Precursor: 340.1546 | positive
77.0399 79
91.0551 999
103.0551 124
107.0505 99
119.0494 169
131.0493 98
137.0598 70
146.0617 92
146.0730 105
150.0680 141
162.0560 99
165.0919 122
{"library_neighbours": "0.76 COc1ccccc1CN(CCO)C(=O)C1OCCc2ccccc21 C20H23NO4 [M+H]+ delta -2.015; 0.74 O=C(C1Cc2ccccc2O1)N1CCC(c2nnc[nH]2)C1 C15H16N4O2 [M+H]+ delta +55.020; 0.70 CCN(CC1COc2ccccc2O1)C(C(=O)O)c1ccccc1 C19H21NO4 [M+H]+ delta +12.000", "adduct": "[M+H]+", "candidate_formulas": "C11H23FN5O4P (+0.5 ppm), C20H21NO4 (+0.8 ppm), C10H22FN7O3S (-4.6 ppm); 47 CHNOPSFCl formulas within 10 ppm", "formula": "C20H21NO4", "smiles": "COc1cc2c(cc1OC)CN(C(=O)C1Cc3ccccc3O1)CC2", "name": "2-(2,3-dihydro-1-benzofuran-2-carbonyl)-6,7-dimethoxy-1,2,3,4-tetrahydroisoquinoline", "instrument": "Bruker timsTOF Pro 2", "collision_energy": "60 eV", "ccs": "264.8"}
